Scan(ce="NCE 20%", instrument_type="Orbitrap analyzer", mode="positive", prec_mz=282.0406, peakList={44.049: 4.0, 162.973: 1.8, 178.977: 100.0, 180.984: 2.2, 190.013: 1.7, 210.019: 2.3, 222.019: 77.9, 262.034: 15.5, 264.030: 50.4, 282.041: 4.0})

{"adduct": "[M+H]+", "neutral_losses": "H2O (water) to 264.030, FH (hydrogen fluoride) to 262.034, C2H4O2 (acetic acid) to 222.019", "formula": "C10H10F3NO3S", "smiles": "CN(CCC(=O)O)C(=O)c1ccsc1C(F)(F)F"}
